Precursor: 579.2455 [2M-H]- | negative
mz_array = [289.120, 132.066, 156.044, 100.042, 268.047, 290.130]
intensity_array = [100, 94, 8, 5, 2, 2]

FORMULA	C15H18N2O4
FRAGMENTS	289.120 C15H17N2O4-, 156.044 C10H6NO-, 132.066 C5H10NO3-
SMILES	COCCC(NC(=O)Cc1c[nH]c2ccccc12)C(=O)O
INSTRUMENT	Bruker timsTOF Pro 2
COLLISION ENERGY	40 eV
CCS	230.7
